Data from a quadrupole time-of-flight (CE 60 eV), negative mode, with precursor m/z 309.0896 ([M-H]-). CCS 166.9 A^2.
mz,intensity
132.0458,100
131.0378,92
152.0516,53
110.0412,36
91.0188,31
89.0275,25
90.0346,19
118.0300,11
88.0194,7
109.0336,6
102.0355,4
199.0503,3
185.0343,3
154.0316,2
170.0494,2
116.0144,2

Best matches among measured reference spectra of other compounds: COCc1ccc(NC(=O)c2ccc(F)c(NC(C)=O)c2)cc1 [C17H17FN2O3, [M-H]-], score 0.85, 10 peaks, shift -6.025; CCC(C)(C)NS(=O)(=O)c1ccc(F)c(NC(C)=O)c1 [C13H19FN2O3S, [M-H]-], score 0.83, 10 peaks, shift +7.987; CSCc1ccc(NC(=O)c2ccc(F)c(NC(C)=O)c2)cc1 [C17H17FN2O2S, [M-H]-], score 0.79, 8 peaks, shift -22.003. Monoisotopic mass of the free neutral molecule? 310.0965. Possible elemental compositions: C13H21F2O2PS (+0.3 ppm), C14H15FN2O5 (+1.2 ppm), C9H18F4N2O3S (-1.8 ppm), C9H16ClFN6O3 (+4.0 ppm), C10H16F6N2S (+9.8 ppm); 57 CHNOPSFCl formulas within 10 ppm. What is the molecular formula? C14H15FN2O5. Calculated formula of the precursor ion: C14H14FN2O5-. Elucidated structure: CC(=O)Nc1cc(C(=O)N2CCOCC2C(=O)O)ccc1F. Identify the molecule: 4-(3-acetamido-4-fluorobenzoyl)morpholine-3-carboxylic acid.
